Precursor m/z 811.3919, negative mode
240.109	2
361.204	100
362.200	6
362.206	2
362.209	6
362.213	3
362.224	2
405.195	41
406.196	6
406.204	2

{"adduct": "[2M-H]-", "formula": "C23H26N4O3", "groups": "carboxylic acid; amide; tertiary amine; benzene ring; piperidine; pyrazole", "smiles": "CN(Cc1ccccc1)CC1CCN(C(=O)c2ccc3[nH]nc(C(=O)O)c3c2)CC1", "instrument": "Bruker timsTOF Pro 2", "collision_energy": "40 eV", "ccs": "291.2"}
